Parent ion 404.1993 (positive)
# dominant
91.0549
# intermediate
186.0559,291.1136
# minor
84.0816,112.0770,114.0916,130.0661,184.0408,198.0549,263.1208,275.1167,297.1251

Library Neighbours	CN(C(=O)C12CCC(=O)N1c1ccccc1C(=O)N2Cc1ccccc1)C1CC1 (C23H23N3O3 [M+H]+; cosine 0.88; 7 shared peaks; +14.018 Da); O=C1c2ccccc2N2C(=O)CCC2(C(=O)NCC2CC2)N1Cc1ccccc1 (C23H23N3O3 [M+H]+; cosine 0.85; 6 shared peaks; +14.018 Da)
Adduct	[M+H]+
Formula	C24H25N3O3
Fragments	291.1136 C18H15N2O2+, 198.0549 C12H8NO2+, 186.0559 C11H8NO2+, 184.0408 C11H6NO2+, 112.0770 C6H10NO+, 91.0549 C7H7+
Diagnostic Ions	91.0549 = benzyl/tropylium
Rdbe	14
Groups	amide; lactam; benzene ring
Smiles	CN(CC1CC1)C(=O)C12CCC(=O)N1c1ccccc1C(=O)N2Cc1ccccc1
Instrument	Bruker timsTOF Pro 2
Collision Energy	40 eV
Ccs	191.7
